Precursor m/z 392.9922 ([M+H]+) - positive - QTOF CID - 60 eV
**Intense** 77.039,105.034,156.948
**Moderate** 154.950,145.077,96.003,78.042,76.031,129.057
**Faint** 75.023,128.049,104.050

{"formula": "C16H13BrN2O3S", "precursor_ion": "C16H14BrN2O3S+", "fragments": "154.950 C6H4Br+, 145.077 C9H9N2+, 128.049 C9H6N+, 96.003 C5H4S+, 77.039 C6H5+, 76.031 C6H4+, 75.023 C6H3+", "groups": "sulfonamide, benzene ring, aryl bromide", "smiles": "Cc1noc(-c2ccccc2)c1NS(=O)(=O)c1cccc(Br)c1"}
